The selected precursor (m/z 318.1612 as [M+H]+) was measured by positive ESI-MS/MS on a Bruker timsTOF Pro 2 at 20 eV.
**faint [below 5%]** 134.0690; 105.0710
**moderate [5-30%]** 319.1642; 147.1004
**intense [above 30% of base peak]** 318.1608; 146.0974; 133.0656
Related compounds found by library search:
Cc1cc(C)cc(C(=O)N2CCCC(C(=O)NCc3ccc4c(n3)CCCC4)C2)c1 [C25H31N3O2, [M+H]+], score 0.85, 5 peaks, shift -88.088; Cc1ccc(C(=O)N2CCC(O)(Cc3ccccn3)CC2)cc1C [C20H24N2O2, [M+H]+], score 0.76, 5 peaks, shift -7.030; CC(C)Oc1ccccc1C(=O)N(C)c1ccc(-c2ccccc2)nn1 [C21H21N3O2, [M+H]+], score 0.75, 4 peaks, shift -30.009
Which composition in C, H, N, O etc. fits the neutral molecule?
C20H19N3O
What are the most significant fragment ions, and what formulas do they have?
146.0974 C10H12N+; 133.0656 C9H9O+
What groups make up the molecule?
amide, benzene ring
Any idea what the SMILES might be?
Cc1cccc(C(=O)N(C)c2ccc(-c3ccccc3)nn2)c1C
